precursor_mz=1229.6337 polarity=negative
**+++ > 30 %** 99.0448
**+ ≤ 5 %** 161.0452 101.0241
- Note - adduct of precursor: [M+HCOO]-
- Formula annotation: C60H96O23
- What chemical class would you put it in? Steroids and steroid derivatives / Steroidal glycosides
- Which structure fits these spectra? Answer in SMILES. CC=C(C)C(=O)OC1CC2C(CC=C3CC(OC4CC(OC)C(OC5CC(OC)C(OC6OC(C)C(OC7CC(OC)C(OC8OC(CO)C(O)C(O)C8O)C(C)O7)C(OC)C6O)C(C)O5)C(C)O4)CCC32C)C2(O)CCC(C(C)=O)C12C
- What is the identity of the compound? Hoodigoside G
- Which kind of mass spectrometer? Orbitrap ID-X
- Energy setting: stepped or merged NCE 15/20/60
